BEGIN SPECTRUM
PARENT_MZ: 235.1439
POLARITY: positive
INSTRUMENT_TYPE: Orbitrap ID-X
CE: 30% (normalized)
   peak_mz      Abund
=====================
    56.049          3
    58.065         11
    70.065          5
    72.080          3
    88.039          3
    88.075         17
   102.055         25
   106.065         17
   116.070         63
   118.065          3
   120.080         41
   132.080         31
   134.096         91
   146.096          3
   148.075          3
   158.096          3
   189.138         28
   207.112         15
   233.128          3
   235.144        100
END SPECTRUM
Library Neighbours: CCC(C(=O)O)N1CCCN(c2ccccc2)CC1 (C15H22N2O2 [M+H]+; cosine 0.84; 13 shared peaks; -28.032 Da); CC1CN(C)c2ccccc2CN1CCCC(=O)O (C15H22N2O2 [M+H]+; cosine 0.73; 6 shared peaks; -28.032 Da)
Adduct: [M+H]+
Neutral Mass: 234.1368
Formula: C13H18N2O2
Neutral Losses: CH2O2 (formic acid (or H2O + CO)) to 189.138
Rdbe: 6
Groups: carboxylic acid, tertiary amine, aniline nitrogen, benzene ring
Smiles: N1(c2ccccc2)CCCN(CC(=O)O)CC1
